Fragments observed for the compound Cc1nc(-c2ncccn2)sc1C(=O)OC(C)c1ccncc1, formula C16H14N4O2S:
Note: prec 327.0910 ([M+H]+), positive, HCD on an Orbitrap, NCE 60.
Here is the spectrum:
MAJOR (>30%): 73.0106, 178.0435, 222.0336 | MODERATE (5-30%): 44.9794, 106.0401, 106.0652, 134.0714, 137.0169
